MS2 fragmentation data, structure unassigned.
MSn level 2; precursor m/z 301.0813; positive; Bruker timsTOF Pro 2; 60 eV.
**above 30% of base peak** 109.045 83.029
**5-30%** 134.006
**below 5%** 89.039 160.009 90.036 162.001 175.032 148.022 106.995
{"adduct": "[M+H]+", "neutral_mass": "300.0733", "precursor_ion": "C16H14FN2OS+", "fragments": "134.006 C7H4NS+, 109.045 C7H6F+, 89.039 C7H5+", "diagnostic_ions": "109.045 = fluorobenzyl", "formula": "C16H13FN2OS", "rdbe": "11", "groups": "amide; benzene ring; thiazole; aryl fluoride", "smiles": "CN(Cc1cccc(F)c1)C(=O)c1ccc2ncsc2c1", "name": "N-[(3-fluorophenyl)methyl]-N-methyl-1,3-benzothiazole-6-carboxamide"}
